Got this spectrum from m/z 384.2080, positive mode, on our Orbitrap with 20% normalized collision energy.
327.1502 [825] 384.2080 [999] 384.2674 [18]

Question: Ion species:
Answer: [M+H]+
Question: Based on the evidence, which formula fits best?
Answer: C22H26FN3O2
Question: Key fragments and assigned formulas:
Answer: 327.1502 C19H20FN2O2+
Question: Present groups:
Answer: amide; benzene ring; pyridine; aryl fluoride
Question: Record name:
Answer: Losmapimod
Question: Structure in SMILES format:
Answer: c1nc(-c2cc(C(=O)NC3CC3)cc(F)c2C)ccc1C(=O)NCC(C)(C)C
